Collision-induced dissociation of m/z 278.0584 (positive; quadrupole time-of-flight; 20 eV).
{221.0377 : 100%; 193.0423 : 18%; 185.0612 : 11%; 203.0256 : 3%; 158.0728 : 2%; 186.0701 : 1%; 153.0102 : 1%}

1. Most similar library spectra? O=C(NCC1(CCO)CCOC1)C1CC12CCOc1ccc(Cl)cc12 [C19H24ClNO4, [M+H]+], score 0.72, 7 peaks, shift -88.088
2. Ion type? [M+H-NH3]+
3. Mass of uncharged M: 294.0771
4. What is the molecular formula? C14H15ClN2O3
5. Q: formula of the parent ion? C14H13ClNO3+
6. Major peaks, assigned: 221.0377 C12H10ClO2+; 193.0423 C11H10ClO+; 185.0612 C12H9O2+
7. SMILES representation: NC(=O)CNC(=O)C1CC12CCOc1ccc(Cl)cc12
